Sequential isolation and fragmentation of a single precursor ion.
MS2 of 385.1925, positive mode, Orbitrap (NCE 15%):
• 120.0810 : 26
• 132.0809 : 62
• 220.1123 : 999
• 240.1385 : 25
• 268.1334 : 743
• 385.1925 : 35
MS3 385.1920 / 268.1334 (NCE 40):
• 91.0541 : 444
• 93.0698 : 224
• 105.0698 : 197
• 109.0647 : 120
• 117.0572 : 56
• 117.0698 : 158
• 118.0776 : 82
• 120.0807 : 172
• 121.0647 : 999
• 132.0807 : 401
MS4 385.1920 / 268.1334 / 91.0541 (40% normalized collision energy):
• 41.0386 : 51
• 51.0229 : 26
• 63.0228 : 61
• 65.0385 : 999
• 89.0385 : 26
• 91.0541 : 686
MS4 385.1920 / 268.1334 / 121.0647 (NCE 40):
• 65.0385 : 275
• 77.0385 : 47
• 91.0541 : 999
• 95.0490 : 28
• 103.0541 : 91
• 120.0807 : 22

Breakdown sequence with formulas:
C25H25N2O2+, minus C8H7N gives C17H18NO2+, minus C10H11NO2 gives C7H7+
C25H25N2O2+, minus C8H7N gives C17H18NO2+, minus C9H9NO gives C8H9O+
- What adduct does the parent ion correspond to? [M+H]+
- Formula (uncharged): C25H24N2O2
- Elucidated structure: c12ccccc1c(C(CNC(=O)COc1ccccc1C)c1ccccc1)c[nH]2
